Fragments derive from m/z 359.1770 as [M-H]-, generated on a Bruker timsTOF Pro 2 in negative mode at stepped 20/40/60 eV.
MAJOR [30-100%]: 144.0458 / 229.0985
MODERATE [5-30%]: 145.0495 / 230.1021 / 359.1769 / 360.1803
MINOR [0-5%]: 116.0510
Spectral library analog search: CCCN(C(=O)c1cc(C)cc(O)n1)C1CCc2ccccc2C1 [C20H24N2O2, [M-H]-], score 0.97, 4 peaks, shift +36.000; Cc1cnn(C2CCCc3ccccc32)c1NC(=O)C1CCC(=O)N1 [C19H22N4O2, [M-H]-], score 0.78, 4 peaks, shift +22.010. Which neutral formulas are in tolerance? C23H24N2O2 (+1.4 ppm), C21H29O3P (-3.2 ppm), C13H31ClFN4O2P (-4.0 ppm), C10H29ClN8O2S (+5.6 ppm); 59 CHNOPSFCl formulas within 10 ppm. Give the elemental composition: C23H24N2O2. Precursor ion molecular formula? C23H23N2O2-. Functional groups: amide, benzene ring, pyridine. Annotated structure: CCCN(C(=O)c1cc2ccccc2c(=O)[nH]1)C1CCc2ccccc2C1.
